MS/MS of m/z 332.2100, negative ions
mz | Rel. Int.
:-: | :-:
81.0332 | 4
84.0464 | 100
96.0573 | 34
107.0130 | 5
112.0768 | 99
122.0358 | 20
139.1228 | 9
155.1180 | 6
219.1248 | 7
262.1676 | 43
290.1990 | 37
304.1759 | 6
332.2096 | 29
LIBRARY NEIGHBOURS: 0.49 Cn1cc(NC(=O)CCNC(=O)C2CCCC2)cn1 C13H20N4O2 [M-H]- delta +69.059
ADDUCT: [M-H]-
CANDIDATE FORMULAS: C17H27N5O2 (+2.4 ppm), C12H27F4N5O (+6.3 ppm), C16H31NO6 (+6.4 ppm); 13 CHNOPSFCl formulas within 10 ppm
FORMULA: C17H27N5O2
FRAGMENTS: 290.1990 C15H24N5O-, 262.1676 C13H20N5O-, 219.1248 C11H15N4O-, 139.1228 C8H15N2-, 122.0358 C5H4N3O-, 112.0768 C6H10NO-, 96.0573 C4H6N3-, 84.0464 C4H6NO-
SMILES: C(=O)(Nc1ccnn1C)N1CCCC(N(C(C)=O)C2CCC2)CC1
INSTRUMENT: Bruker timsTOF Pro 2
COLLISION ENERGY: 40 eV
CCS: 180.7
